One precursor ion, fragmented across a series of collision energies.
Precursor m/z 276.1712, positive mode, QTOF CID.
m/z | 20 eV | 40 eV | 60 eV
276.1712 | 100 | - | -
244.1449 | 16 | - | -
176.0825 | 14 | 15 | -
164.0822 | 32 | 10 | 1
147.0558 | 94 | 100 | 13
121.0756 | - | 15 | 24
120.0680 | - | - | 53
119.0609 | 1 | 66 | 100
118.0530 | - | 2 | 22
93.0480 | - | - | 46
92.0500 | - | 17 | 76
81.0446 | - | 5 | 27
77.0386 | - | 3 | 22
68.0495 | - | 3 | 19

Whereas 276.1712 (C15H22N3O2+) is the most intense fragment under gentle conditions, 119.0609 (C7H7N2+) prevails under harsh ones.
1. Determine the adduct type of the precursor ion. [M+H]+
2. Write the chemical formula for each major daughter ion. 244.1449 C14H18N3O+, 176.0825 C9H10N3O+, 164.0822 C8H10N3O+, 147.0558 C8H7N2O+, 121.0756 C7H9N2+, 120.0680 C7H8N2+, 119.0609 C7H7N2+, 118.0530 C7H6N2+
3. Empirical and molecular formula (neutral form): C15H21N3O2
4. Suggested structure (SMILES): O=C(NCCC1(COC)CC1)c1cnc(C2CC2)nc1
5. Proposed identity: 2-cyclopropyl-N-{2-[1-(methoxymethyl)cyclopropyl]ethyl}pyrimidine-5-carboxamide
